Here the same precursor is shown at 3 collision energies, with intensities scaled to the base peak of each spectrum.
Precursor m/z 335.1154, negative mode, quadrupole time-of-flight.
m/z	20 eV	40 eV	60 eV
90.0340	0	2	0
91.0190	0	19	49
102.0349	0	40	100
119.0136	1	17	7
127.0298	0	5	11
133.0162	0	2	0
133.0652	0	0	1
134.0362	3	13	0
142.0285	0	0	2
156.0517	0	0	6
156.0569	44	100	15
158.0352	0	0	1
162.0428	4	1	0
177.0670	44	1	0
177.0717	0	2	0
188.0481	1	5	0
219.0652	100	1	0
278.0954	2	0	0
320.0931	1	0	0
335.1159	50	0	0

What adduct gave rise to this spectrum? [M-H]-
Top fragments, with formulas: 177.0670 C9H9N2O2-; 156.0569 C9H6N3-; 127.0298 C8H3N2-; 119.0136 C7H3O2-; 102.0349 C7H4N-; 91.0190 C6H3O-
What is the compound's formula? C18H16N4O3
Resolved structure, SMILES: C(Nc1nnc(-c2cccc(OC)c2OC)o1)c1cccc(C#N)c1
